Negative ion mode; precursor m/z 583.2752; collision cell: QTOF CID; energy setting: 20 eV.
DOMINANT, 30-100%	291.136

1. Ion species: [2M-H]-
2. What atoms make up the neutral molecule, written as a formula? C15H20N2O4
3. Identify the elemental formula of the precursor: C30H39N4O8-
4. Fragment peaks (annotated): 291.136 C15H19N2O4-
